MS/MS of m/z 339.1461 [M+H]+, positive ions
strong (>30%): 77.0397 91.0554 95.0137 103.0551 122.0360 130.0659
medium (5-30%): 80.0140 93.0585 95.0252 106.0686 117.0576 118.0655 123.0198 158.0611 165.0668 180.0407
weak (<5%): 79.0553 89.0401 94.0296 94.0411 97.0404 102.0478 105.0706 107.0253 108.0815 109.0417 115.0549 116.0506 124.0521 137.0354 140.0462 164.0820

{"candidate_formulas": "C12H23ClF4N2O2 (+1.2 ppm), C16H23N2O4P (-2.1 ppm), C18H18N4O3 (+2.8 ppm), C18H26O2S2 (+4.1 ppm), C18H21ClF2N2 (+8.0 ppm); 53 CHNOPSFCl formulas within 10 ppm", "formula": "C18H18N4O3", "precursor_ion": "C18H19N4O3+", "diagnostic_ions": "77.0397 = phenyl", "name": "N-[3-(4-methylphenyl)-1,2-oxazol-5-yl]-6-oxo-1-propyl-1,6-dihydropyridazine-3-carboxamide", "smiles": "CCCn1nc(C(=O)Nc2cc(-c3ccc(C)cc3)no2)ccc1=O", "instrument": "Bruker timsTOF Pro 2", "collision_energy": "60 eV", "ccs": "188.6"}
